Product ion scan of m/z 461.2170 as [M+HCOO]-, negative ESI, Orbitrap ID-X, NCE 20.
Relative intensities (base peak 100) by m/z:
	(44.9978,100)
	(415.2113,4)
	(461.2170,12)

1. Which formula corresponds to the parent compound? C24H32O6
2. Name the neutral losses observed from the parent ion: CH2O2 (formic acid from the adduct) to 415.2113
3. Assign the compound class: Steroids and steroid derivatives / Steroid lactones
4. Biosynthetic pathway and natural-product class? Terpenoids; Steroids; Bufadienolides
5. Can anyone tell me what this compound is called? Desacetylcinobufotalin
6. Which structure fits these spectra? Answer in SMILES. CC12CCC(O)CC1(O)CCC1C2CCC2(C)C(c3ccc(=O)oc3)C(O)C3OC132
7. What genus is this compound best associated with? Bufo
